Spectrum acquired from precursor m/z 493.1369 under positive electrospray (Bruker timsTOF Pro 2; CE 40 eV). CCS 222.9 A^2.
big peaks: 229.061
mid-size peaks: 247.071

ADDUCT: [2M+H]+
FORMULA: C12H10N2O4
FRAGMENTS: 247.071 C12H11N2O4+; 229.061 C12H9N2O3+
SMILES: O=C(O)c1cc(-c2ccc3c(c2)OCCO3)[nH]n1
NAME: 5-(2,3-dihydro-1,4-benzodioxin-6-yl)-1H-pyrazole-3-carboxylic acid
